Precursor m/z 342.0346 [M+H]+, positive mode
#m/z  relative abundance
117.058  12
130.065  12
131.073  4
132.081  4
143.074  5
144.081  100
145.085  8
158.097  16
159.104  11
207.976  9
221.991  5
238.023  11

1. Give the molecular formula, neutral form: C14H16BrNO4
2. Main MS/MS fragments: 238.023 C11H13BrN+; 221.991 C10H9BrN+; 207.976 C9H7BrN+; 159.104 C11H13N+; 158.097 C11H12N+; 144.081 C10H10N+; 143.074 C10H9N+
3. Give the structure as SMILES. c1(Br)ccc2c(c1)C(C)(C)CN2C(=O)COCC(=O)O
4. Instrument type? Bruker timsTOF Pro 2
5. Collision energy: 60 eV
